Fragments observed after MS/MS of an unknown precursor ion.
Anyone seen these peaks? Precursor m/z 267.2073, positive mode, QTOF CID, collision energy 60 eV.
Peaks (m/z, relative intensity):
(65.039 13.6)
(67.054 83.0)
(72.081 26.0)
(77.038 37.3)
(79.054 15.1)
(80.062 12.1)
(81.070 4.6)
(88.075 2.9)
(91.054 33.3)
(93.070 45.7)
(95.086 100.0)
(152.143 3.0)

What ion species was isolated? [M+H]+
Chemical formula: C15H26N2O2
In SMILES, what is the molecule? CCC(NCC1CC=CCC1)C(=O)N1CCOCC1
